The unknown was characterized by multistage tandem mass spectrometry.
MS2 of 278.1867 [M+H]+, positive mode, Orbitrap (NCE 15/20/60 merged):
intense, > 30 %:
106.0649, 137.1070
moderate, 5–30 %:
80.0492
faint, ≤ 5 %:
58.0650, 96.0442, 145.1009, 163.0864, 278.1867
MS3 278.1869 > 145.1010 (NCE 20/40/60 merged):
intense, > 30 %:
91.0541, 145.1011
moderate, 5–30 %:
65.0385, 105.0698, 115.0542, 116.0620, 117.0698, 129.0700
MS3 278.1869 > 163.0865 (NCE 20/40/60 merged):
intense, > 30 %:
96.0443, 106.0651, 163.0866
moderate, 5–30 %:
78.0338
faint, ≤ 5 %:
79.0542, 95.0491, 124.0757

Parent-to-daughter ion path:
C15H24N3O2+ -(C6H13NO)-> C9H11N2O+
FORMULA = C15H23N3O2
SMILES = N(C)(C(=O)NCC1CCOCC1)C(C)c1ccccn1
